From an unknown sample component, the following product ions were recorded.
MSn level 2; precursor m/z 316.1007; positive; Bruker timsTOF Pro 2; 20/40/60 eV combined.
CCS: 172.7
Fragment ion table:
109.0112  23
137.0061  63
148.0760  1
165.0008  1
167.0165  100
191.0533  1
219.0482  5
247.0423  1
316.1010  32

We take [M+H-CH3OH]+, so the intact neutral weighs 316.1007 + 31.0189 = 347.1196 Da.
Exam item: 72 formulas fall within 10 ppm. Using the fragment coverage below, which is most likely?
C18H21NO4S +1.5 ppm, 100%
C15H22FNO5S -1.8 ppm, 99%
C13H22ClN5O2S +3.9 ppm, 100%
C12H22N5O3PS +4.4 ppm, 100%
Parsimony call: C18H21NO4S (+1.5 ppm, RDBE 9) beats C13H22ClN5O2S, which covers the fragments equally but needs more heteroatom kinds.
Proposed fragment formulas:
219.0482 C12H11O2S+, loss of C5H7NO
167.0165 C8H7O2S+, loss of C9H11NO
137.0061 C7H5OS+, loss of C10H13NO2
109.0112 C6H5S+, loss of C11H13NO3
Annotation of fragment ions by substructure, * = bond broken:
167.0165 *C(=O)c1cc2c(s1)CCOC2
137.0061 *c1cc2c(s1)CCOC2
Output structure COCc1ccc(C2CCCN2C(=O)c2cc3c(s2)CCOC3)o1, formula C18H21NO4S.
